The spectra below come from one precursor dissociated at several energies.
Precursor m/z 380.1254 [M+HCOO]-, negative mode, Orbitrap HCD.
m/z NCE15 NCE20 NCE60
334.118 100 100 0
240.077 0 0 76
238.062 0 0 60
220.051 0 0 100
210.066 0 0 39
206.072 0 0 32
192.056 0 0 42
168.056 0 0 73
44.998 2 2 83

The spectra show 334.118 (C19H16N3O3-) as the strongest signal at low energy, with 220.051 (C13H6N3O-) taking its place at high energy.
{"fragments": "334.118 C19H16N3O3-; 240.077 C13H10N3O2-; 238.062 C13H8N3O2-; 220.051 C13H6N3O-; 210.066 C12H8N3O-; 206.072 C13H8N3-; 192.056 C12H6N3-", "formula": "C19H17N3O3", "smiles": "Cc1ccc(CNc2ncnc3ccc(-c4ccc(CO)o4)cc23)o1"}
